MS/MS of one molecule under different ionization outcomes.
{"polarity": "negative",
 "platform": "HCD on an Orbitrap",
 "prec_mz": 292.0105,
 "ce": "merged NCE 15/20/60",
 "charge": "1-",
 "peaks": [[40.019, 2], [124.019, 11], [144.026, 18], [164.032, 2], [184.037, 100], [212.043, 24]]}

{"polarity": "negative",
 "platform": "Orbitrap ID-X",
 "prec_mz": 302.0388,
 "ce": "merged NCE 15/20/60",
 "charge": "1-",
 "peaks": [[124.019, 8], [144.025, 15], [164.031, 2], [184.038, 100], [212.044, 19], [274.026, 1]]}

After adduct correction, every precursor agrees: 257.0411 from 292.0105 as [M+Cl]-, 257.0406 from 302.0388 as [M+HCOO]-.
FORMULA	C10H6F3N3O2
FRAGMENTS	from the [M+HCOO]- precursor, 212.044 C9H5F3N3-
SMILES	c1(C(F)(F)F)cccc(-n2cc(C(=O)O)nn2)c1
